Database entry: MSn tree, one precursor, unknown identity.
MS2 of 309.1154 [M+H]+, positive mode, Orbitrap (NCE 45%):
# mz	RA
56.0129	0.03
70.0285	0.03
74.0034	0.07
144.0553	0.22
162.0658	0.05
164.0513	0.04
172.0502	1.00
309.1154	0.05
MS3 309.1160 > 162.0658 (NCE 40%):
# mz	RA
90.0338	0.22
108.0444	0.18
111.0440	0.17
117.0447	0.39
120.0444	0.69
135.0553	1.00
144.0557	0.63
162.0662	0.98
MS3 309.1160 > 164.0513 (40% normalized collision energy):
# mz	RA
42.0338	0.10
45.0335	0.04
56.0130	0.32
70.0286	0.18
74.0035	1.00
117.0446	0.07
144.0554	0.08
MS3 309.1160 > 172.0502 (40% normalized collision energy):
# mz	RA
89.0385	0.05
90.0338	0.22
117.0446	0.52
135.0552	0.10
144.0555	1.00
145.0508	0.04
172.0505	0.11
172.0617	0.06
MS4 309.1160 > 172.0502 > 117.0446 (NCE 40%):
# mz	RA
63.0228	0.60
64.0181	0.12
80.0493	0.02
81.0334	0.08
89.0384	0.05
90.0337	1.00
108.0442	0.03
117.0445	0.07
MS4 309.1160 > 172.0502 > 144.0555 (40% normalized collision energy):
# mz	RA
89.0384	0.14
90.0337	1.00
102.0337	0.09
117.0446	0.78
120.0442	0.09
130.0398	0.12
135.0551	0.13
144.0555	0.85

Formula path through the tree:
C14H15F2N4O2+ -(C8H7N3)-> C6H8F2NO2+
C14H15F2N4O2+ -(C5H9F2NO)-> C9H6N3O+ -(C2HNO)-> C7H5N2+
C14H15F2N4O2+ -(C5H9F2NO)-> C9H6N3O+ -(CO)-> C8H6N3+
{"formula": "C14H14F2N4O2", "smiles": "O=C(c1ccc(-c2ncn[nH]2)cc1)N1CCOC(C(F)F)C1"}
